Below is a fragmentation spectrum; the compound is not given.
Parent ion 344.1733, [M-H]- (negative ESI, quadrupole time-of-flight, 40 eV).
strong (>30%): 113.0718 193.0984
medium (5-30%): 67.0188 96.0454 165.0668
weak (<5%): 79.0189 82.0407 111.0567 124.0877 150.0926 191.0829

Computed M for [M-H]-: 344.1733 + 1.0073 = 345.1806
Candidate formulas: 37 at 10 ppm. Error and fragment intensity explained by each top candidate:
C17H23N5O3 +1.4 ppm, 100%
C14H24FN5O4 -1.9 ppm, 100%
C15H28N3O4P -3.4 ppm, 100%
Equal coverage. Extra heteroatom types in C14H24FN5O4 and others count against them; C17H23N5O3 stands (+1.4 ppm, RDBE 9).
Subformula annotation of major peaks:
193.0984 C10H13N2O2-, loss of C7H9N3O
191.0829 C10H11N2O2-, loss of C7H11N3O
165.0668 C8H9N2O2-, loss of C9H13N3O
113.0718 C5H9N2O-, loss of C12H13N3O2
96.0454 C5H6NO-, loss of C12H16N4O2
67.0188 C4H3O-, loss of C13H19N5O2
Putative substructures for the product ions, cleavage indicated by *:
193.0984 *N1CCCC1C(=O)NCc1ccco1
191.0829 *N1CCCC1C(=O)NCc1ccco1
96.0454 *NCc1ccco1
67.0188 *c1ccco1
Output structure CCCn1nccc1NC(=O)N1CCCC1C(=O)NCc1ccco1, formula C17H23N5O3.
